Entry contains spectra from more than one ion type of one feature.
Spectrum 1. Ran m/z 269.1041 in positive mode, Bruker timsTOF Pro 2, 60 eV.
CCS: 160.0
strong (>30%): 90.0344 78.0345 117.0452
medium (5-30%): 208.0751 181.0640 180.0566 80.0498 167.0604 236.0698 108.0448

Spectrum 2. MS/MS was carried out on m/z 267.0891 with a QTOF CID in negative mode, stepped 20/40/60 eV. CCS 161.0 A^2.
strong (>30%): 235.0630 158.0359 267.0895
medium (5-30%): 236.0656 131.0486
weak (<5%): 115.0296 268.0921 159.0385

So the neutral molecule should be 268.0968 from 269.1041 as [M+H]+, 268.0964 from 267.0891 as [M-H]-.
{"formula": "C14H12N4O2", "fragments": "from the [M-H]- precursor, 235.0630 C13H7N4O-; 158.0359 C8H4N3O-; 115.0296 C7H3N2-", "smiles": "COc1ncccc1C(=O)Nc1cccc2[nH]cnc12", "name": "N-(1H-1,3-benzodiazol-4-yl)-2-methoxypyridine-3-carboxamide"}
